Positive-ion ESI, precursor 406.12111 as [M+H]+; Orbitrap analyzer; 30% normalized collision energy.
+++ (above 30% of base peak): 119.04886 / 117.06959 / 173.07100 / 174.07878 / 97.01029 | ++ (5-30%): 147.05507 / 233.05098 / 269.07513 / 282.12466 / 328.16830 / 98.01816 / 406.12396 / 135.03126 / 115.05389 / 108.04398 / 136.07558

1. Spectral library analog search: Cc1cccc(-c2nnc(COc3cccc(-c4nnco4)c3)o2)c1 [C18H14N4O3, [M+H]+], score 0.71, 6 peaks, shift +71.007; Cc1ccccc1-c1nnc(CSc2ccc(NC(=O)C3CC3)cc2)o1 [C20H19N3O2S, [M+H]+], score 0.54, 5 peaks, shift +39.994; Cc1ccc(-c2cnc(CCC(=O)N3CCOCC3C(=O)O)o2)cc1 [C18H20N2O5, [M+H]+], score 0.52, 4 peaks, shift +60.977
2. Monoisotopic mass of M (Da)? 405.1147
3. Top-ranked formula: C22H19N3O3S
4. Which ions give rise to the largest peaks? 174.07878 C10H10N2O+, 173.07100 C10H9N2O+, 147.05507 C8H7N2O+, 119.04886 C8H7O+, 97.01029 C5H5S+
5. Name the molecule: N-(4-{[5-(2-METHYLPHENYL)-1,3,4-OXADIAZOL-2-YL]METHOXY}PHENYL)-2-(THIOPHEN-2-YL)ACETAMIDE
6. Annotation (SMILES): Cc1ccccc1-c1nnc(COc2ccc(NC(=O)Cc3cccs3)cc2)o1
